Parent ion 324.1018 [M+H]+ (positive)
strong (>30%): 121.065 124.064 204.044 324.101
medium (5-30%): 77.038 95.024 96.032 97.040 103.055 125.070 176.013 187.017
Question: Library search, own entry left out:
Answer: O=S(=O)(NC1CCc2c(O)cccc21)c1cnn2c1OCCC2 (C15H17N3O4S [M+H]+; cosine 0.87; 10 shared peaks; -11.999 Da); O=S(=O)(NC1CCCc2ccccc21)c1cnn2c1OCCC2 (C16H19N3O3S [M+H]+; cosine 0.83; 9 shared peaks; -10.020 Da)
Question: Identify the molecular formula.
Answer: C14H17N3O4S
Question: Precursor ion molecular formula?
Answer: C14H18N3O4S+
Question: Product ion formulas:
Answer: 187.017 C6H7N2O3S+; 125.070 C6H9N2O+; 124.064 C6H8N2O+; 121.065 C8H9O+; 96.032 C4H4N2O+
Question: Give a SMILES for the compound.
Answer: CC(NS(=O)(=O)c1cnn2c1OCCC2)c1cccc(O)c1
Question: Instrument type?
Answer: Bruker timsTOF Pro 2
Question: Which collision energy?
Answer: stepped 20/40/60 eV
Question: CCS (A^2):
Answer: 167.9
